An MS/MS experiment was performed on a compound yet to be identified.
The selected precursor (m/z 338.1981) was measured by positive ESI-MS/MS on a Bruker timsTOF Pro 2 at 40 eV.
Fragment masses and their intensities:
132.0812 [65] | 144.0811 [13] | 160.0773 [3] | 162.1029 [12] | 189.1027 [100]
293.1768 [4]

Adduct [M+H]+ -> M = 338.1981 - 1.0073 = 337.1908 Da
At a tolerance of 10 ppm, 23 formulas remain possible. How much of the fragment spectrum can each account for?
C19H23N5O +1.7 ppm, 100%
C16H24FN5O2 -1.7 ppm, 100%
C17H28N3O2P -3.2 ppm, 100%
C18H28ClN3O -3.8 ppm, 100%
Candidate C19H23N5O preferred (+1.7 ppm, RDBE 11); candidates such as C16H24FN5O2 achieve the same coverage only with more heteroatom kinds.
Interpretation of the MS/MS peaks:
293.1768 C18H21N4+, loss of formamide (or NH3 + CO) (CH3NO)
189.1027 C11H13N2O+, loss of C8H11N3
162.1029 C9H12N3+, loss of C10H12N2O
144.0811 C10H10N+, loss of C9H14N4O
132.0812 C9H10N+, loss of C10H14N4O
Explained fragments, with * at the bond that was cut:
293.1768 *C1CCN(Cc2nnc(C3CC3)n2C2CC2)c2ccccc21
189.1027 *CN1CCC(C(N)=O)c2ccccc21
162.1029 *Cc1nnc(C2CC2)n1C1CC1
144.0811 *CN1CCC(*)c2ccccc21
Candidate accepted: NC(=O)C1CCN(Cc2nnc(C3CC3)n2C2CC2)c2ccccc21, C19H23N5O.
